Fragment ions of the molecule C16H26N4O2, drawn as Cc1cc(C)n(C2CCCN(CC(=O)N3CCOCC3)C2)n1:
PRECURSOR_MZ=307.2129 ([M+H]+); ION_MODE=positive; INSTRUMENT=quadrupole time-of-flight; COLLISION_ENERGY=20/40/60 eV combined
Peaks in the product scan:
96.082 67
100.076 10
181.134 11
211.144 74
307.213 100
CCS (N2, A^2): 172.8
